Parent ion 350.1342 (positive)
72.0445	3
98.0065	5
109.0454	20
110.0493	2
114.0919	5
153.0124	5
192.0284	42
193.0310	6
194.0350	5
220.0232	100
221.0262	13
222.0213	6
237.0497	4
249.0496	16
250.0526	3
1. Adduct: [M+H]+
2. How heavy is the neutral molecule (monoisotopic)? 349.1260
3. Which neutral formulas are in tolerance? C15H25FNO3PS (-2.2 ppm), C17H20FN3O2S (+2.6 ppm), C14H24ClF4NS (+4.3 ppm), C10H25FN3O5PS (+9.4 ppm); 75 CHNOPSFCl formulas within 10 ppm
4. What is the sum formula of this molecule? C17H20FN3O2S
5. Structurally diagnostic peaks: 109.0454 = fluorobenzyl
6. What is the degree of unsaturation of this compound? 9
7. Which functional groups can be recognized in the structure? amide; benzene ring; thiazole; aryl fluoride
8. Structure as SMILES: CC(C)NC(=O)CCNC(=O)c1cnc(Cc2ccc(F)cc2)s1
9. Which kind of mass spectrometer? Bruker timsTOF Pro 2
10. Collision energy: 40 eV
11. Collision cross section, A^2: 192.7
